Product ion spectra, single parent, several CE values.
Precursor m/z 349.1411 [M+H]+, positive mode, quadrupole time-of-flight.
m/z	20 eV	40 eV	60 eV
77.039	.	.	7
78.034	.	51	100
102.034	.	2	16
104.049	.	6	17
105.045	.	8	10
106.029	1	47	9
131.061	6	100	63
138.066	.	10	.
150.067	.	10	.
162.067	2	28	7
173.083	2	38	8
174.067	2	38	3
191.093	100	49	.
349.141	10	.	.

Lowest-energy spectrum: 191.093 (C9H11N4O+) on top. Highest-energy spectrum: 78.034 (C5H4N+) on top.
fragments: 191.093 C9H11N4O+, 174.067 C9H8N3O+, 173.083 C9H9N4+, 162.067 C8H8N3O+, 131.061 C8H7N2+, 104.049 C7H6N+, 102.034 C7H4N+, 78.034 C5H4N+
formula: C18H16N6O2
smiles: N#Cc1ccc(NCC(=O)NCCc2noc(-c3ccccn3)n2)cc1
